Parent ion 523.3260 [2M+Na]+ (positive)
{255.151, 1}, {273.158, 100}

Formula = C14H22N2O2
Instrument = Bruker timsTOF Pro 2
Collision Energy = 60 eV
Ccs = 239.0
